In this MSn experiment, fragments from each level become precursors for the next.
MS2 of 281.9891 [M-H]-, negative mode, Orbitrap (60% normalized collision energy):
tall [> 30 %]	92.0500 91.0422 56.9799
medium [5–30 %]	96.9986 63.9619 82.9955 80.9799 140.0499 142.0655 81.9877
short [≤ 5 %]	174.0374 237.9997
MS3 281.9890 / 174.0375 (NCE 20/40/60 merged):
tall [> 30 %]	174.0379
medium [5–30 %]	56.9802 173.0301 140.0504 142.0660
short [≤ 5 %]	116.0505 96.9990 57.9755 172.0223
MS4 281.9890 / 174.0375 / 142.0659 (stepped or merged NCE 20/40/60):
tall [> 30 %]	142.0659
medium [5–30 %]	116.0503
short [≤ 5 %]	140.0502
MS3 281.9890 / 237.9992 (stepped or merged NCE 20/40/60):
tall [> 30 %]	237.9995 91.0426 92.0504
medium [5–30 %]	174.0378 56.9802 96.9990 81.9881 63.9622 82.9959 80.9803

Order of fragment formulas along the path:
C11H8NO4S2-, minus CO2 gives C10H8NO2S2-
What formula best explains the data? C11H9NO4S2. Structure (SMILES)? OC(=O)c1cc(S(=O)(=O)Nc2ccccc2)cs1.
